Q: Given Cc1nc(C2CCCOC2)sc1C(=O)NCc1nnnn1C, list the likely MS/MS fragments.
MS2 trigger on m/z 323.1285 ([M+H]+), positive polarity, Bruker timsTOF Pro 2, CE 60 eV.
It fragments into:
(70.996 0.570)
(111.027 0.828)
(112.022 1.000) C5H6NS+
(124.022 0.562) C6H6NS+
(140.017 0.664) C6H6NOS+
(152.017 0.590) C7H6NOS+
(164.053 0.672) C9H10NS+
(183.072 0.773)
Collision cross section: 180.4
